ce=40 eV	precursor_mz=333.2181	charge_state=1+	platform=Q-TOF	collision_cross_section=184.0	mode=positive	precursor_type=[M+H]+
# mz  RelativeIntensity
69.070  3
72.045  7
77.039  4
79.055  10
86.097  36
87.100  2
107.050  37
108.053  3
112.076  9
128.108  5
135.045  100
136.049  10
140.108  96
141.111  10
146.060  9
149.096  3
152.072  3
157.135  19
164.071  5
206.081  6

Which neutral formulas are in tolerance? C16H29FN2O4 (-0.9 ppm), C19H28N2O3 (+2.5 ppm), C18H33ClO3 (-3.0 ppm), C17H25FN6 (-5.0 ppm), C14H28F4N2O2 (+6.4 ppm); 19 CHNOPSFCl formulas within 10 ppm
Proposed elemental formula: C19H28N2O3
Which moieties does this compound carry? amide; benzene ring; piperidine
Can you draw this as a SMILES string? CC(C)Oc1ccccc1CC(=O)NCCC(=O)N1CCCCC1
